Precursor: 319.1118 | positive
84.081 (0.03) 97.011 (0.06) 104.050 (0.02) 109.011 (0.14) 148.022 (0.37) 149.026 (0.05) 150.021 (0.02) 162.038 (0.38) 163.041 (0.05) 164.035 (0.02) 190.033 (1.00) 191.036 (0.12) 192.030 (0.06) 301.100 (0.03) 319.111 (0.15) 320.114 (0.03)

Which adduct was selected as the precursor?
[M+H]+
So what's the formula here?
C16H18N2O3S
Output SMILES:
c1cccc2sc(CCC(=O)NC3(C(=O)O)CCCC3)nc12
Instrument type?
Bruker timsTOF Pro 2
Energy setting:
stepped 20/40/60 eV
CCS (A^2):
173.5
